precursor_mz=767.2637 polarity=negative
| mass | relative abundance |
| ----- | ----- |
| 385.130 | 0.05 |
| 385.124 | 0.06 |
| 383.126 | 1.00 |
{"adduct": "[2M-H]-", "formula": "C20H21ClN4O2", "instrument": "Bruker timsTOF Pro 2", "collision_energy": "20/40/60 eV combined", "ccs": "261.0"}
